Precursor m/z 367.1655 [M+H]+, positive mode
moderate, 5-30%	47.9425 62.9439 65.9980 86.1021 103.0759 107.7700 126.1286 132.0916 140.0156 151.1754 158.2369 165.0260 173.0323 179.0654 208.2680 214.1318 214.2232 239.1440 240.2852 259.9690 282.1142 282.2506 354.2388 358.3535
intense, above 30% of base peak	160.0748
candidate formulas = C21H22N2O4 (+0.7 ppm), C11H20F2N8O4 (+1.8 ppm), C20H27ClO4 (-4.3 ppm), C14H27N2O7P (+7.2 ppm); 81 CHNOPSFCl formulas within 10 ppm
formula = C21H22N2O4
fragments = 282.1142 C17H16NO3+; 160.0748 C10H10NO+; 140.0156 C9H2NO+; 65.9980 C3NO+
rdbe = 12
smiles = c1cccc(CC(NC(=O)c2cccc(N3CCCC3=O)c2)C(=O)OC)c1
name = methyl 2-{[3-(2-oxopyrrolidin-1-yl)phenyl]formamido}-3-phenylpropanoate
instrument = Bruker timsTOF Pro 2
collision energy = 40 eV
ccs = 193.7
